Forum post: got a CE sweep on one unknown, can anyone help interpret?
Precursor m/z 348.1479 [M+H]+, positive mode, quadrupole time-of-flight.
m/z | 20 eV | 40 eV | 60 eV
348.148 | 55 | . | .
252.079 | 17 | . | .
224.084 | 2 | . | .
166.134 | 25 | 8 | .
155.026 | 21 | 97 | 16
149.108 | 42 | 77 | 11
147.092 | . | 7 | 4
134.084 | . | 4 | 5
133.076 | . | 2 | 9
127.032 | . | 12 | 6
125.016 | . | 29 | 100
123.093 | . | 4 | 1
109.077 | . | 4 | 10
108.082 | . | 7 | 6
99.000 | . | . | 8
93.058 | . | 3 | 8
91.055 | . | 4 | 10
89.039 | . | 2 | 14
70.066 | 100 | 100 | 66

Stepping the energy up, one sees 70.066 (C4H8N+) lose its lead to 125.016 (C7H6Cl+).
FRAGMENTS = 252.079 C13H15ClNO2+, 166.134 C9H16N3+, 155.026 C8H8ClO+, 149.108 C9H13N2+, 127.032 C7H8Cl+, 125.016 C7H6Cl+, 89.039 C7H5+, 70.066 C4H8N+
FORMULA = C18H22ClN3O2
SMILES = COc1cccc(Cl)c1CC(=O)N1CCCC1c1cn(C)nc1C
